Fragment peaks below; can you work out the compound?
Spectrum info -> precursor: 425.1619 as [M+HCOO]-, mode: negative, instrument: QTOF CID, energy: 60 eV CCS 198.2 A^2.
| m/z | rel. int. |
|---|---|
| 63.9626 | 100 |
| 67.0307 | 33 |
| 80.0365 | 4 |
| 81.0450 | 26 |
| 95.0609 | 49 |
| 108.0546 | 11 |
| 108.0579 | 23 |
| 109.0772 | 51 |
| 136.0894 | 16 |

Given [M+HCOO]-, one obtains M = 425.1619 - 44.9982 = 380.1637 Da.
97 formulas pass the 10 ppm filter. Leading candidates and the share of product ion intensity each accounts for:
C13H25FN6O4S -1.3 ppm, 100%
C16H24N6O3S +1.7 ppm, 100%
C14H26F2N6S2 +2.2 ppm, 100%
Tied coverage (C16H24N6O3S / C14H26F2N6S2). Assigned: C16H24N6O3S | +1.7 ppm | RDBE 8
Explaining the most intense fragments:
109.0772 C6H9N2-, loss of C11H16N4O5S
95.0609 C5H7N2-, loss of C12H18N4O5S
81.0450 C4H5N2-, loss of C13H20N4O5S
67.0307 C3H3N2-, loss of C14H22N4O5S
63.9626 O2S-, loss of C17H25N6O3
Substructure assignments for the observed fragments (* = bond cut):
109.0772 *CCCn1cccn1
81.0450 *Cn1cccn1
67.0307 *n1cccn1
Everything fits CCn1cc(C2CS(=O)(=O)CCN2C(=O)NCCCn2cccn2)cn1, a C16H24N6O3S molecule.
